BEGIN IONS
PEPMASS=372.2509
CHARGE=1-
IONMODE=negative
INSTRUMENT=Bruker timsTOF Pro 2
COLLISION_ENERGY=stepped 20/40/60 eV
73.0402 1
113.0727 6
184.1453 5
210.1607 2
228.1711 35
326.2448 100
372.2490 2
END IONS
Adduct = [M+HCOO]-
Candidate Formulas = C17H33N3O3 (+1.5 ppm), C15H30FN7 (-6.0 ppm), C10H30FN9O2 (+6.3 ppm), C17H33F4N (-6.8 ppm); 7 CHNOPSFCl formulas within 10 ppm
Formula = C17H33N3O3
Precursor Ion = C18H34N3O5-
Fragments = 326.2448 C17H32N3O3-; 228.1711 C11H22N3O2-; 113.0727 C5H9N2O-
Neutral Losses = CH2O2 (formic acid from the adduct) to 326.2448
Smiles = CC1CN(C(C)CNC(=O)CNC(=O)CC(C)(C)C)CC(C)O1
Name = N-({[2-(2,6-dimethylmorpholin-4-yl)propyl]carbamoyl}methyl)-3,3-dimethylbutanamide
